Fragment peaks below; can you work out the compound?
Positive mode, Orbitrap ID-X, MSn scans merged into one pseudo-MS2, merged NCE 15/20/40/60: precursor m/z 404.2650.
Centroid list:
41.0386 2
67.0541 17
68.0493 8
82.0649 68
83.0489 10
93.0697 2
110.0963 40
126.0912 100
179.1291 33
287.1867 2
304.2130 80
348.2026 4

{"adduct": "[M+H]+", "formula": "C21H33N5O3", "smiles": "CC(C)(C)OC(=O)N1CCC(CC(=O)N2C3CCC2CC(n2cncn2)C3)CC1"}
